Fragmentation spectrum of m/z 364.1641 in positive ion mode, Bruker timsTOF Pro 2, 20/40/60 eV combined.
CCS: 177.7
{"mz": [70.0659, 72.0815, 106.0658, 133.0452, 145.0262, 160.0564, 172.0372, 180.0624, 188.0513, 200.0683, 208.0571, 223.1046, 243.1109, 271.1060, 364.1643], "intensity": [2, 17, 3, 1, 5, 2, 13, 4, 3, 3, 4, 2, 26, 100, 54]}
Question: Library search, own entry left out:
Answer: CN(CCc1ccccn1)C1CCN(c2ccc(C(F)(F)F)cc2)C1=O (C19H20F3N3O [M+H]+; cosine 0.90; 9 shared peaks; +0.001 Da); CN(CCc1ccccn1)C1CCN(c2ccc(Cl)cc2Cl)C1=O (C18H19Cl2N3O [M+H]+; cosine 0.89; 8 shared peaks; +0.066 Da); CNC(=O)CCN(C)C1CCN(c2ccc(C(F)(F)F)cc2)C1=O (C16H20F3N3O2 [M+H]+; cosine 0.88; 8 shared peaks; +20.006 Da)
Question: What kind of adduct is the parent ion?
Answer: [M+H]+
Question: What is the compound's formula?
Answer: C19H20F3N3O
Question: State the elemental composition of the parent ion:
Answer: C19H21F3N3O+
Question: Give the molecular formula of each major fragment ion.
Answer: 271.1060 C13H14F3N2O+, 243.1109 C12H14F3N2+, 172.0372 C8H5F3N+, 145.0262 C7H4F3+, 72.0815 C4H10N+
Question: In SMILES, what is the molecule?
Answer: CN(CCc1ccccn1)C1CCN(c2ccccc2C(F)(F)F)C1=O
